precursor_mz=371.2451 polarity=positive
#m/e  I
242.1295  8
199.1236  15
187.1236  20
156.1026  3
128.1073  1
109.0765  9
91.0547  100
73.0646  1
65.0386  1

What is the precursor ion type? [M+H]+. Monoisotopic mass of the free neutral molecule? 370.2369. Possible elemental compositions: C21H30N4O2 (+2.6 ppm), C18H34ClF3N2 (+4.2 ppm), C13H35ClN8S (-4.2 ppm); 36 CHNOPSFCl formulas within 10 ppm. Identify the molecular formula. C21H30N4O2. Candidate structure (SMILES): Cc1nn(Cc2ccccc2)c(C)c1CNC(=O)N1CC(C)OC(C)(C)C1. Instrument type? Bruker timsTOF Pro 2. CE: 40 eV. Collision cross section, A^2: 198.6.
